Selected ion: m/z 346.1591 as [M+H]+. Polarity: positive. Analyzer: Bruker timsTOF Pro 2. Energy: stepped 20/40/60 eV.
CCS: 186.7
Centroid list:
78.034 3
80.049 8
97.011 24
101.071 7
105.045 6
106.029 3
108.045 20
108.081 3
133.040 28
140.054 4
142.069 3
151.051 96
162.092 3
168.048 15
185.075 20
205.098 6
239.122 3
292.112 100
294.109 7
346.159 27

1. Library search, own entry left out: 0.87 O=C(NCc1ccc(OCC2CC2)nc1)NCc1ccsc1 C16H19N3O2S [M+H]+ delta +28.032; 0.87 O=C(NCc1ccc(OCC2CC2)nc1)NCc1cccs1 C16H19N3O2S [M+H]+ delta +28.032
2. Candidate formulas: C13H26F2NO5P (+0.5 ppm), C18H23N3O2S (+2.1 ppm), C15H22ClF2N5 (-3.9 ppm), C20H21F2NO2 (-6.4 ppm), C9H22F2N7O3P (+8.2 ppm); 59 CHNOPSFCl formulas within 10 ppm
3. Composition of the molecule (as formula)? C18H23N3O2S
4. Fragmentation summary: 292.112 C14H18N3O2S+; 151.051 C7H7N2O2+; 133.040 C7H5N2O+
5. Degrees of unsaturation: 9
6. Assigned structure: CCN(Cc1cccs1)C(=O)NCc1ccc(OCC2CC2)nc1
